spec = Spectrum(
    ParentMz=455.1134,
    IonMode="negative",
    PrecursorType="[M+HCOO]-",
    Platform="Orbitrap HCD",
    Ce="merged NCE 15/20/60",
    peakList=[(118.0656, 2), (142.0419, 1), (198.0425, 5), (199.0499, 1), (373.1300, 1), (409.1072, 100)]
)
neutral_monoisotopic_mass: 410.1146. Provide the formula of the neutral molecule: C21H19ClN4O3. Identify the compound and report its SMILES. c1(C(C)=NNC(=O)c2c(-c3ccccc3Cl)noc2C)cccc(NC(C)=O)c1.
